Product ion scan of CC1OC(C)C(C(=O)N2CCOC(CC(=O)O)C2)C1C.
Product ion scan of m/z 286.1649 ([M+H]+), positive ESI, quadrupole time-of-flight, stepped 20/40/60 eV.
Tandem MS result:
97.065 100
286.165 73
146.082 62
268.155 40
128.071 29
88.040 24
95.086 20
242.139 16
141.091 13
86.061 12
85.029 11
CCS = 163.2
